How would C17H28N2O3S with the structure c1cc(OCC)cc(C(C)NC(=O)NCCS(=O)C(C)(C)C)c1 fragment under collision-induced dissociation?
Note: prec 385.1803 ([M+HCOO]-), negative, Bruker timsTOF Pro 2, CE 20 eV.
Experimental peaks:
peaks <- data.frame(MZ = c(207.114, 265.101, 284.114, 338.183, 339.174, 385.181),
  rel_int = c(77, 21, 3, 6, 100, 71),
  ion = c("C11H15N2O2-", "C13H17N2O2S-", NA, NA, "C17H27N2O3S-", NA))
CCS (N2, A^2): 194.7
